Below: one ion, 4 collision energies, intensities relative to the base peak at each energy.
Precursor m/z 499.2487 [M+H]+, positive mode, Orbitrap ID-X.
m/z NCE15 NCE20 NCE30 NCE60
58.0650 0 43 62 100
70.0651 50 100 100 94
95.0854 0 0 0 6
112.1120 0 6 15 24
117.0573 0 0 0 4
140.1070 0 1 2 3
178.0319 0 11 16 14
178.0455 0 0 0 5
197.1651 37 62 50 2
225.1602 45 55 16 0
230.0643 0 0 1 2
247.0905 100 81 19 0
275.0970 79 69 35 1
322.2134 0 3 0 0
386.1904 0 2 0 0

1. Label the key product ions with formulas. 275.0970 C13H15N4OS+, 225.1602 C12H21N2O2+, 197.1651 C11H21N2O+, 112.1120 C7H14N+, 70.0651 C4H8N+, 58.0650 C3H8N+
2. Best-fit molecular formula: C25H34N6O3S
3. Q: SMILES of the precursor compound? CNC(C)C(=O)NC(C(=O)N1CCCC1C(=O)Nc1snnc1-c1ccccc1)C1CCCCC1
